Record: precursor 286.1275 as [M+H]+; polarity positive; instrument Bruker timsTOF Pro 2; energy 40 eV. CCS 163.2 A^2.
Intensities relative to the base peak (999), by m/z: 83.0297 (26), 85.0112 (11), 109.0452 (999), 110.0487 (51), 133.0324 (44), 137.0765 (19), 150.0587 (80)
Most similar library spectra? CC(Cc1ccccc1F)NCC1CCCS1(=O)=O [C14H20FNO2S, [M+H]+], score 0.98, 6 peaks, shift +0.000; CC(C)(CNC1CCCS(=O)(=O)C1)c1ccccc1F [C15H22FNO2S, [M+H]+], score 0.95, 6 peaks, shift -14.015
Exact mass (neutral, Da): 285.1199
Possible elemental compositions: C12H14F3N5 (+0.3 ppm), C8H20ClN5O4 (-0.6 ppm), C14H20FNO2S (+1.2 ppm), C9H23N3O3S2 (+7.5 ppm), C10H20FNO7 (-7.6 ppm); 21 CHNOPSFCl formulas within 10 ppm
Neutral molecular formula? C14H20FNO2S
Which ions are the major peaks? 150.0587 C5H12NO2S+; 133.0324 C5H9O2S+; 109.0452 C7H6F+
Identify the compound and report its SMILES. CCC(NCC1CCCS1(=O)=O)c1ccccc1F
